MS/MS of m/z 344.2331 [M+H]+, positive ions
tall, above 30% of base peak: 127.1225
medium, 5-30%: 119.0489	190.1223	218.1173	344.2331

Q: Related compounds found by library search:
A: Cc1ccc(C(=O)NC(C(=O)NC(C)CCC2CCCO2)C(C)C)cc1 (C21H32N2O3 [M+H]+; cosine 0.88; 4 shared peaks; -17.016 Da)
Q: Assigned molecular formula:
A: C20H29N3O2
Q: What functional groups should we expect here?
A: amide; tertiary amine; benzene ring; piperazine; pyrrolidine
Q: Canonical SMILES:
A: Cc1ccc(C(=O)NC(C(=O)N2CCN3CCCC3C2)C(C)C)cc1
Q: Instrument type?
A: Orbitrap ID-X
Q: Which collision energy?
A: NCE 20
